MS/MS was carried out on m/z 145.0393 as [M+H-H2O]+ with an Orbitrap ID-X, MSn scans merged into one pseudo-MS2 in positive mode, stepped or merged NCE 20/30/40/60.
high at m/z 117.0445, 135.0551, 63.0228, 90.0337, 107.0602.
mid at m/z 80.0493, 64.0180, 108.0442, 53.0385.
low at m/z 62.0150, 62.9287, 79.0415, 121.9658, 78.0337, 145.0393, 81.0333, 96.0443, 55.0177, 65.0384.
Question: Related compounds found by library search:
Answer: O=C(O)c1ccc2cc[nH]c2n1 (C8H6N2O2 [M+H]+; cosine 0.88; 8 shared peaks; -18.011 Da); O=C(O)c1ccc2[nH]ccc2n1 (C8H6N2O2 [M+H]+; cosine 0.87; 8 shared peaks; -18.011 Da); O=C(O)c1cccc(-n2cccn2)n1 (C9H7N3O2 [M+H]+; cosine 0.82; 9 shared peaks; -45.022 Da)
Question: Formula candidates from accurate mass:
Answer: C8H6N2O2 (-2.1 ppm)
Question: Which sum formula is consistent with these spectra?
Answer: C8H6N2O2
Question: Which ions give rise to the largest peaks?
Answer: 117.0445 C7H5N2+
Question: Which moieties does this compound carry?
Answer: carboxylic acid; pyrimidine
Question: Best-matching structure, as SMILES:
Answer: O=C(O)c1cc2cccn2cn1
